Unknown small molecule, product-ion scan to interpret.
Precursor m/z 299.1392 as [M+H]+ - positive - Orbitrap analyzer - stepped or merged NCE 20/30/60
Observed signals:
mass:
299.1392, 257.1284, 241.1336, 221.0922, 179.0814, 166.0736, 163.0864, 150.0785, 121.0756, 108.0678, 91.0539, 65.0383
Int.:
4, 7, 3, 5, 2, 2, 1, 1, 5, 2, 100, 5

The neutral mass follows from [M+H]+ as 299.1392 - 1.0073 = 298.1319 Da.
Within 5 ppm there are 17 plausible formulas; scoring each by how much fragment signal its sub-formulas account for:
C17H18N2O3 +0.6 ppm, 95%
C10H18N8OS -1.7 ppm, 89%
C14H19FN2O4 -3.2 ppm, 87%
C12H19ClN6O +3.5 ppm, 90%
C11H19N6O2P +4.1 ppm, 91%
The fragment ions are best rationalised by C17H18N2O3 (delta +0.6 ppm, RDBE 10).
My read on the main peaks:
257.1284 C15H17N2O2+, loss of ketene (C2H2O)
241.1336 C15H17N2O+, loss of C2H2O2
221.0922 C11H13N2O3+, loss of benzene (C6H6)
121.0756 C7H9N2+, loss of C10H10O3
91.0539 C7H7+, loss of C10H12N2O3; benzyl/tropylium
Fragment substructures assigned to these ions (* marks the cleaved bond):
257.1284 *Nc1ccc(NC(=O)COCc2ccccc2)cc1
221.0922 *COCC(=O)Nc1ccc(NC(C)=O)cc1
91.0539 *Cc1ccccc1
Pretty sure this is CC(=O)Nc1ccc(NC(=O)COCc2ccccc2)cc1 - formula checks out as C17H18N2O3.
